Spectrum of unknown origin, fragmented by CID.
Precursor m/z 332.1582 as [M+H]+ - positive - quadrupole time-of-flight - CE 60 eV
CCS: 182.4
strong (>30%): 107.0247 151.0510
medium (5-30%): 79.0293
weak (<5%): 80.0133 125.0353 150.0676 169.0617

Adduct [M+H]+ -> M = 332.1582 - 1.0073 = 331.1509 Da
With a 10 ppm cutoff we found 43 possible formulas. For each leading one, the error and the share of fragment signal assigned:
C15H20F3N3O2 +0.5 ppm, 99%
C13H17N9O2 +1.2 ppm, 100%
C12H21N5O6 +5.3 ppm, 100%
C17H21N3O4 -6.9 ppm, 100%
Tie-break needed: C15H20F3N3O2 = C13H17N9O2 on fragment coverage. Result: C15H20F3N3O2 (+0.5 ppm, RDBE 6).
Annotated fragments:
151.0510 C7H7N2O2+, loss of C8H14F3N
79.0293 C4H3N2+, loss of C11H18F3NO2
Confirmed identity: N-{[3-(trifluoromethyl)cyclohexyl]methyl}-5H,6H,8H-imidazo[2,1-c][1,4]oxazine-2-carboxamide, C15H20F3N3O2, O=C(NCC1CCCC(C(F)(F)F)C1)c1cn2c(n1)COCC2
